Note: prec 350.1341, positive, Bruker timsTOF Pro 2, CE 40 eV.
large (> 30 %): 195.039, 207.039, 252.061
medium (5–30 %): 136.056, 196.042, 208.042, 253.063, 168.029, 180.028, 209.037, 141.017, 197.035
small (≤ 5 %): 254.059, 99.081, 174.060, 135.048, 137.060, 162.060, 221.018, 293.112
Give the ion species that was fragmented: [M+H]+. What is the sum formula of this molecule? C17H20FN3O2S. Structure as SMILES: CC(C)(C)CC(=O)NCC(=O)Nc1scnc1-c1ccc(F)cc1.
